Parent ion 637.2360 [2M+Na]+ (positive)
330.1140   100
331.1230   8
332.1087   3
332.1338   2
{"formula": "C16H21NO3S", "rdbe": "7", "instrument": "Bruker timsTOF Pro 2", "collision_energy": "20 eV", "ccs": "241.1"}
